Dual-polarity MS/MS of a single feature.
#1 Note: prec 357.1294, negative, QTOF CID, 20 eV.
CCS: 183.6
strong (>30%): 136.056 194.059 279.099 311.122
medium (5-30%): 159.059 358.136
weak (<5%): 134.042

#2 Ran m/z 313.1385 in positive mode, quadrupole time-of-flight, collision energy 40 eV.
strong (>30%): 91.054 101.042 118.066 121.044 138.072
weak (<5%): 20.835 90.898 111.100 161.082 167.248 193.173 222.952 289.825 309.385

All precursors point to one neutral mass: 312.1312 from 357.1294 as [M+HCOO]-; 312.1312 from 313.1385 as [M+H]+.
Formula	C15H21FN2O2S
Fragments	from the [M+H]+ precursor, 138.072 C8H9FN+; 121.044 C8H6F+; 101.042 C5H9S+; 91.054 C7H7+
Smiles	COC(CNC(=O)NCC1(SC)CC1)c1ccc(F)cc1
